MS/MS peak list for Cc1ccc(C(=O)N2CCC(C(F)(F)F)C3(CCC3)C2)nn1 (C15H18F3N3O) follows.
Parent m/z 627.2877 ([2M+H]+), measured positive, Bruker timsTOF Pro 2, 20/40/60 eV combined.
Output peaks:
120.056: 3
121.040: 8 <C6H5N2O+>
314.148: 100 <C15H19F3N3O+>
